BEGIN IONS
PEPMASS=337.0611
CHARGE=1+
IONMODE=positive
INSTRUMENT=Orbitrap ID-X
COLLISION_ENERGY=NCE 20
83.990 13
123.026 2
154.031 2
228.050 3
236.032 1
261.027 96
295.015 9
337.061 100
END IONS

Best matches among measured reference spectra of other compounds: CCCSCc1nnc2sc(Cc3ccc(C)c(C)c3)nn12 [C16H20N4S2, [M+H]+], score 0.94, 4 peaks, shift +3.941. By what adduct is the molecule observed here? [M+H]+. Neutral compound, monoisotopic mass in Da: 336.0537. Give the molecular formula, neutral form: C14H16N4S3. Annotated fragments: 295.015 C11H11N4S3+, 261.027 C11H9N4S2+, 228.050 C8H12N4S2+. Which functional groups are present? thioether, benzene ring. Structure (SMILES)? CC(C)SCc1nnc2sc(CSc3ccccc3)nn12.
